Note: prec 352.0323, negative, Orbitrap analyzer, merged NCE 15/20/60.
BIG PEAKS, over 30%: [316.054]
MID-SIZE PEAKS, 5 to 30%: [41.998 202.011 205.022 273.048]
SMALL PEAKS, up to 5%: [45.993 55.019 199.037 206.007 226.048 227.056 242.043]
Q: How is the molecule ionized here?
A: [M+Cl]-
Q: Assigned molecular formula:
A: C12H10F3N3O4
Q: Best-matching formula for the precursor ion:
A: C12H10ClF3N3O4-
Q: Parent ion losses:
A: ClH (hydrogen chloride) to 316.054
Q: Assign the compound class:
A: Azolidines / Imidazolidines
Q: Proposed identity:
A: nilutamide
Q: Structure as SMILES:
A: CC1(C)NC(=O)N(c2ccc([N+](=O)[O-])c(C(F)(F)F)c2)C1=O
